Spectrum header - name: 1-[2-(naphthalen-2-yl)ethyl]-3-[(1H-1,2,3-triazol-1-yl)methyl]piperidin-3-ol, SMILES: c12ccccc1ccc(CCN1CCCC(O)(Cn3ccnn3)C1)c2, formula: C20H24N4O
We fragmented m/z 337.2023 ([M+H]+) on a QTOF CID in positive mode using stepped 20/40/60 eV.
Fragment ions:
337.203 [1000] C20H25N4O+,
155.086 [962] C12H11+,
153.071 [228] C12H9+,
250.160 [162] C18H20N+,
154.078 [140] C12H10+,
110.097 [133] C7H12N+,
268.171 [90] C18H22NO+,
129.070 [84] C10H9+,
126.092 [84] C7H12NO+,
127.055 [75] C10H7+,
115.055 [74],
252.175 [70] C18H22N+,
128.062 [69] C10H8+,
195.125 [52] C9H15N4O+,
152.063 [31] C12H8+,
96.081 [30] C6H10N+
Collision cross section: 176.2
